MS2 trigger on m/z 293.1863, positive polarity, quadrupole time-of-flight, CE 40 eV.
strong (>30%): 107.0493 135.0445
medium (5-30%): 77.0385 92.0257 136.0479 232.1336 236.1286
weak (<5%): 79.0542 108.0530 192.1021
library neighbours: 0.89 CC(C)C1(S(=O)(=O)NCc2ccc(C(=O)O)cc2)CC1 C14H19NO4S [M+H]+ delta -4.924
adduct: [M+H]+
formula: C16H24N2O3
fragments: 236.1286 C13H18NO3+, 232.1336 C14H18NO2+, 192.1021 C11H14NO2+, 135.0445 C8H7O2+, 107.0493 C7H7O+, 92.0257 C6H4O+, 77.0385 C6H5+
smiles: C1C(C)N(CCO)C(C)CN1C(=O)c1cccc(OC)c1
